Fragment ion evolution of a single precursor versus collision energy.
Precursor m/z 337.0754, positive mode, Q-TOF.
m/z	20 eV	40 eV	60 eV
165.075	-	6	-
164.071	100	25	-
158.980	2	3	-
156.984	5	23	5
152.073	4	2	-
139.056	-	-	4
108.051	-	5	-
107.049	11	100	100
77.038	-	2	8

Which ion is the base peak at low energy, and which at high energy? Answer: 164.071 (C9H10NO2+) and 107.049 (C7H7O+), respectively.
1. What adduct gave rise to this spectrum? [M+H]+
2. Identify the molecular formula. C16H14ClFN2O3
3. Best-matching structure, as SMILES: NC(=O)COc1ccc(CNC(=O)c2cccc(F)c2Cl)cc1
